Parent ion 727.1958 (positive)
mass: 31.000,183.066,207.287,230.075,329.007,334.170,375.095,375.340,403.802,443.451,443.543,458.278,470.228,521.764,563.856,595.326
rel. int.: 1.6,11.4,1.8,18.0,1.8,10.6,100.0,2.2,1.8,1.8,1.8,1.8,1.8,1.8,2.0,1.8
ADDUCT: [2M+Na]+
FORMULA: C15H20N4O2S2
SMILES: COc1c(C)cnc(CSc2nnc(N3CCOCC3)s2)c1C
INSTRUMENT: Bruker timsTOF Pro 2
COLLISION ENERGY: 60 eV
CCS: 256.7
